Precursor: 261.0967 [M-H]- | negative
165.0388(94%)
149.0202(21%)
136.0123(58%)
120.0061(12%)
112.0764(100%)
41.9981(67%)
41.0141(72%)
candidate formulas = C12H19FO3S (+0.3 ppm), C10H13F3N4O (-0.6 ppm), C8H18N6S2 (+2.1 ppm), C9H17F3O5 (+4.5 ppm); 9 CHNOPSFCl formulas within 5 ppm
formula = C10H13F3N4O
fragments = 165.0388 C4H4F3N4-, 112.0764 C6H10NO-, 41.9981 CNO-
diagnostic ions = 41.9981 = cyanate
smiles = O=C(NCc1nc(C(F)(F)F)n[nH]1)C1CCCC1
instrument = Orbitrap ID-X
collision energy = NCE 60
